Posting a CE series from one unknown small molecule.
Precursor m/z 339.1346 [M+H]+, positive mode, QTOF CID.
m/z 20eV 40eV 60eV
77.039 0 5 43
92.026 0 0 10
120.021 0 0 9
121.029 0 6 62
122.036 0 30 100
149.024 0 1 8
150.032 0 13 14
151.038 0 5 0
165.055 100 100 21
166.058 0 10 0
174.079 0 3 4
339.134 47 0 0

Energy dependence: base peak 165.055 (C9H9O3+) at low CE -> 122.036 (C7H6O2+) at high CE.
{"fragments": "165.055 C9H9O3+; 150.032 C8H6O3+; 122.036 C7H6O2+; 121.029 C7H5O2+; 77.039 C6H5+", "formula": "C19H18N2O4", "smiles": "o1c(C)cnc1-c1cccc(NC(=O)c2cccc(OC)c2OC)c1"}
